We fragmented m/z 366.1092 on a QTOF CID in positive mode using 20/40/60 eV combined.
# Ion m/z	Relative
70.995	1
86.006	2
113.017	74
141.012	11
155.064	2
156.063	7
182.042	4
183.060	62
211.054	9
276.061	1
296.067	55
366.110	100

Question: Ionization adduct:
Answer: [M+H]+
Question: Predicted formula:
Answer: C17H17F2N3O2S
Question: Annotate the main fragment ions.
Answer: 296.067 C13H12F2N3OS+, 182.042 C9H6F2NO+, 156.063 C8H8F2N+, 141.012 C5H5N2OS+, 113.017 C4H5N2S+
Question: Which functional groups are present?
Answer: amide; benzene ring; thiazole; aryl fluoride
Question: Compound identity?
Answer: N-{4-[2-(4,6-difluoro-2,3-dihydro-1H-indol-1-yl)-2-oxoethyl]-1,3-thiazol-2-yl}-2-methylpropanamide
Question: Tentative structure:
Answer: CC(C)C(=O)Nc1nc(CC(=O)N2CCc3c(F)cc(F)cc32)cs1
